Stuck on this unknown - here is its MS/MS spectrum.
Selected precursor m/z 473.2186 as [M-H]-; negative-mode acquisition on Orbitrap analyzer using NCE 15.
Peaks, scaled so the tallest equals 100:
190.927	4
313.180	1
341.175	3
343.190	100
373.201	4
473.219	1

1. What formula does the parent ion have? C26H33O8-
2. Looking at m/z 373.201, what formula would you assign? C22H29O5-
3. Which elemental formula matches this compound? C26H34O8
4. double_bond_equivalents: 10
5. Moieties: carboxylic acid; ester; ketone; alcohol; steroid-type tetracycle
6. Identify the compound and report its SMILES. CC1CC2C(C(O)CC3(C)C2CCC3(O)C(=O)COC(=O)CCC(=O)O)C2(C)C=CC(=O)C=C12
7. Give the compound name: Methylprednisolone hemisuccinate
